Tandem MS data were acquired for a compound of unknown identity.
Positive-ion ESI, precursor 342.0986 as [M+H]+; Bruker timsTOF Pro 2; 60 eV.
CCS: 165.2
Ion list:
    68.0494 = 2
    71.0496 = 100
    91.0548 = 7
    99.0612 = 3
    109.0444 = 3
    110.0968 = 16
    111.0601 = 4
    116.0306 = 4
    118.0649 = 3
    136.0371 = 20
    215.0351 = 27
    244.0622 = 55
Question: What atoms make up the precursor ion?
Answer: C13H19F3NO4S+
Question: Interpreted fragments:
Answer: 244.0622 C8H13F3NO2S+; 215.0351 C7H10F3O2S+; 136.0371 C5H5F3N+; 110.0968 C7H12N+; 71.0496 C4H7O+
Question: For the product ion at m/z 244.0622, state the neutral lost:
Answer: C5H6O2
Question: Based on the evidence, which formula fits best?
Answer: C13H18F3NO4S
Question: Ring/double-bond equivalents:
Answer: 4
Question: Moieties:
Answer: amide, pyrrolidine, trifluoromethyl
Question: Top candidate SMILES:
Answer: O=C(C1CCCO1)N1CC2C(C(F)(F)F)(CCCS2(=O)=O)C1
